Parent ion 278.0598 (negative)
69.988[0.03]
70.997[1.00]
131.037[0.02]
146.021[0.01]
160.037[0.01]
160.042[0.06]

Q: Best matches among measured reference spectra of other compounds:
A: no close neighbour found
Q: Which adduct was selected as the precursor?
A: [M-H]-
Q: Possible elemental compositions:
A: C12H13N3O3S (-2.5 ppm), C9H14ClF4NO2 (+7.7 ppm), C17H10FNO2 (-8.9 ppm); 40 CHNOPSFCl formulas within 10 ppm
Q: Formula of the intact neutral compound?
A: C12H13N3O3S
Q: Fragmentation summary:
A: 160.042 C9H6NO2-
Q: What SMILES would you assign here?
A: COc1ccc(OC)c(NC(=O)c2snnc2C)c1
Q: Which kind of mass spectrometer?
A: Bruker timsTOF Pro 2
Q: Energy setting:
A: 60 eV
Q: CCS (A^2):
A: 161.5
